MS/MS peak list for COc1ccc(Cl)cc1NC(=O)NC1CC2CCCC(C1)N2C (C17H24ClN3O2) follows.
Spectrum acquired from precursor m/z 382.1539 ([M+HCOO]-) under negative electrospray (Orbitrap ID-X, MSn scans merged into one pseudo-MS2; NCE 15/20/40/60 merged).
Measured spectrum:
44.9978:68 140.9984:66 156.0223:100[C7H7ClNO-] 336.1493:60[C17H23ClN3O2-]
